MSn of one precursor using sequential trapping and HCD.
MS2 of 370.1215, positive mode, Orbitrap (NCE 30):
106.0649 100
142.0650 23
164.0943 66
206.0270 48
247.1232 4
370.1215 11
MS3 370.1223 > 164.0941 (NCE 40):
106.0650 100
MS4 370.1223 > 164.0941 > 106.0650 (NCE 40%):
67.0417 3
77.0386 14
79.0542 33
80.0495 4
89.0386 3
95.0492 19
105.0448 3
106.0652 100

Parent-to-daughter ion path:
C19H20N3O3S+ -(C10H8NO2S)-> C9H12N2O+ -(C2H4NO)-> C7H8N+
- In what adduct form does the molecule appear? [M+H]+
- Elemental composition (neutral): C19H19N3O3S
- SMILES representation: CNC(=O)Cc1ccc(NS(=O)(=O)c2c(C)ccc3cccnc23)cc1
